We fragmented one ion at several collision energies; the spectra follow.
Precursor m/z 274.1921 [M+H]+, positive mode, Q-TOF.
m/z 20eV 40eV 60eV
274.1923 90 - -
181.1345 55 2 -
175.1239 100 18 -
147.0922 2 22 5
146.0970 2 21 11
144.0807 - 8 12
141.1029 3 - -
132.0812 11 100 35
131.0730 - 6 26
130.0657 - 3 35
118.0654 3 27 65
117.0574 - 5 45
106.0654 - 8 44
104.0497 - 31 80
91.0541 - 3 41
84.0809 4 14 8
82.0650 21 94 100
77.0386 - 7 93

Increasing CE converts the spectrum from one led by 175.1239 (C11H15N2+) to one led by 82.0650 (C5H8N+).
Deduce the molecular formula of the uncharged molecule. C16H23N3O. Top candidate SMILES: O=C(CN1CCC(Nc2ccccc2)C1)NCC1CC1.
